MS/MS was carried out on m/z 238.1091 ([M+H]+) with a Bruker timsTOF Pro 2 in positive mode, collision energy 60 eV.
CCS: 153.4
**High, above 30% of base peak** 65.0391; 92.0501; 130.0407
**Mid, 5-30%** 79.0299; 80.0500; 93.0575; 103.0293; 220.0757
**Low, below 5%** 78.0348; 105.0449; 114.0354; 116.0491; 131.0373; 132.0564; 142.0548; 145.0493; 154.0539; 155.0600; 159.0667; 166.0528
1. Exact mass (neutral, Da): 237.1014
2. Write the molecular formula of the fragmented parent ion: C13H12N5+
3. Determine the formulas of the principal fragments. 220.0757 C13H8N4+; 159.0667 C8H7N4+; 130.0407 C7H4N3+; 105.0449 C6H5N2+; 93.0575 C6H7N+; 92.0501 C6H6N+; 80.0500 C5H6N+
4. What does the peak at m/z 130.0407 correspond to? C7H4N3+
5. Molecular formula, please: C13H11N5
6. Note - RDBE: 11
7. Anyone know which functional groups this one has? aniline nitrogen; pyridine
8. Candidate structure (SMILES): c1cncc(CNc2ccc3nccnc3n2)c1
